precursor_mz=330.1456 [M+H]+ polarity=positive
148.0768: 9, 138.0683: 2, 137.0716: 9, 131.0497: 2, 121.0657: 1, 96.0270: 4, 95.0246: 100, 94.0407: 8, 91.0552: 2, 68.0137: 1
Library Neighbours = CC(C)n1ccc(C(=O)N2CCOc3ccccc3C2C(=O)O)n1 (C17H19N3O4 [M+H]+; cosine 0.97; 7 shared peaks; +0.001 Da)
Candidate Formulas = C10H19N9O2S (+0.2 ppm), C11H25Cl2N5O2 (-0.6 ppm), C17H19N3O4 (+2.3 ppm), C11H21F2N3O6 (-4.6 ppm); 47 CHNOPSFCl formulas within 10 ppm
Formula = C17H19N3O4
Groups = carboxylic acid; amide; benzene ring; imidazole
Smiles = CC(C)n1cnc(C(=O)N2CCOc3ccccc3C2C(=O)O)c1
Instrument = Bruker timsTOF Pro 2
Collision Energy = 60 eV
Ccs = 178.1
